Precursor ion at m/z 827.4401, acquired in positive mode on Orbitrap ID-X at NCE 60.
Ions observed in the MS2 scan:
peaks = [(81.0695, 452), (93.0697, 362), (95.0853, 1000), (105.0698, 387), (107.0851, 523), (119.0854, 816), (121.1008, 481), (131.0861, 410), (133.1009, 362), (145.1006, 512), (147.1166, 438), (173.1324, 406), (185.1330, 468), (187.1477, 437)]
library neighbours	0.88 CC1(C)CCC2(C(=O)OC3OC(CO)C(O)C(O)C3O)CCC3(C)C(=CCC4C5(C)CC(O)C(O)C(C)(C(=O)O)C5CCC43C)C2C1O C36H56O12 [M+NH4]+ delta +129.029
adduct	[M+H]+
formula	C42H66O16
precursor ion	C42H67O16+
fragments	185.1330 C14H17+, 147.1166 C11H15+, 145.1006 C11H13+, 121.1008 C9H13+, 119.0854 C9H11+, 107.0851 C8H11+, 95.0853 C7H11+, 81.0695 C6H9+
smiles	CC1(C)CCC2(C(=O)OC3OC(COC4OC(CO)C(O)C(O)C4O)C(O)C(O)C3O)CCC3(C)C(=CCC4C5(C)CCC(O)C(C)(C(=O)O)C5CCC43C)C2C1O
